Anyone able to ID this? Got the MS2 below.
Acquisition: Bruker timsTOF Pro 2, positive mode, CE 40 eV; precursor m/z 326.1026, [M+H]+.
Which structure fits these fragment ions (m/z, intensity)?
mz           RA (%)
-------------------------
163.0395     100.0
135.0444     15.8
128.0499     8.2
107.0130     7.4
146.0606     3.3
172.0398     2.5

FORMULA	C18H15NO5
NAME	1-(2,3-dihydro-1,4-benzodioxine-6-carbonyl)-2,3-dihydro-1H-indole-5-carboxylic acid
SMILES	O1CCOc2ccc(C(=O)N3CCc4cc(C(=O)O)ccc43)cc21
